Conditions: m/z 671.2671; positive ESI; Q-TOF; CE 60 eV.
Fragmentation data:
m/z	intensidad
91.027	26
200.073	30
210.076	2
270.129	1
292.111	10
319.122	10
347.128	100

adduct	[2M+Na]+
formula	C18H17FN4O
rdbe	12
smiles	Cc1cccc(C(=O)Nc2nnn(Cc3ccccc3F)c2C)c1
